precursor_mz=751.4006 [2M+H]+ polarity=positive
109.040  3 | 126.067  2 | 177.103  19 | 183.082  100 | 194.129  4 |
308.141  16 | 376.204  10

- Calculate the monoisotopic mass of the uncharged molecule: 375.1958
- Neutral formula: C20H26FN3O3
- Interpreted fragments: 376.204 C20H27FN3O3+, 308.141 C15H19FN3O3+, 194.129 C10H16N3O+
- Annotation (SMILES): C1CCC(n2ncc(C(=O)NC(C)c3cc(OC)c(OC)cc3F)c2C)C1
- Instrument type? Bruker timsTOF Pro 2
- Energy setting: 60 eV
- Collision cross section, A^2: 275.4
